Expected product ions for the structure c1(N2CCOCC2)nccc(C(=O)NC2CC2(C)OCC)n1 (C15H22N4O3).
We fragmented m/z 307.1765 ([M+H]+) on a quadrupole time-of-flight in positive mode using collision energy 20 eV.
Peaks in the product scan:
# peak_mz RA ion
71.050 0.06 C4H7O+
99.081 0.27 C6H11O+
114.092 0.41 C6H12NO+
164.083 0.31 C8H10N3O+
166.099 0.38 C8H12N3O+
180.114 0.12 C9H14N3O+
194.093 0.38 C9H12N3O2+
195.114 0.15
209.104 0.23 C9H13N4O2+
210.124 0.08
219.125 0.71 C11H15N4O+
221.104 0.08 C10H13N4O2+
233.140 0.10 C12H17N4O+
243.125 0.05 C13H15N4O+
261.135 1.00 C13H17N4O2+
264.170 0.10
279.146 0.15 C13H19N4O3+
279.182 0.14 C14H23N4O2+
289.166 0.04 C15H21N4O2+
307.177 0.96 C15H23N4O3+
